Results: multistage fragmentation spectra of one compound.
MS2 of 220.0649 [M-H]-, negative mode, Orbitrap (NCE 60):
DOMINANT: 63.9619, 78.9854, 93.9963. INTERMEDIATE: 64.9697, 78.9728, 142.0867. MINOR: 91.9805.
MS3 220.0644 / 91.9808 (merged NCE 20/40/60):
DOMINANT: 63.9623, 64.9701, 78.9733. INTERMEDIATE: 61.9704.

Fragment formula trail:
C8H14NO4S-, minus C7H12O2 gives CH2NO2S-
Question: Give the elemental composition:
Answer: C8H15NO4S
Question: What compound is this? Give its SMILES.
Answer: C1CN(S(C)(=O)=O)CCC1CC(=O)O
